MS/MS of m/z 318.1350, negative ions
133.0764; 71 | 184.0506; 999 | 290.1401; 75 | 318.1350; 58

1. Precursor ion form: [M-H]-
2. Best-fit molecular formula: C18H17N5O
3. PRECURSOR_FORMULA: C18H16N5O-
4. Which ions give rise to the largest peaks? 290.1401 C17H16N5-, 184.0506 C10H6N3O-, 133.0764 C8H9N2-
5. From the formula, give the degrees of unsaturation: 13
6. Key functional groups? amide, benzene ring, pyrazole, pyrimidine
7. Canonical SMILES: O=C(Nc1cccc(-c2ccn[nH]2)c1)c1ncnc2c1CCCC2
8. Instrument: Orbitrap ID-X
9. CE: 45% (normalized)
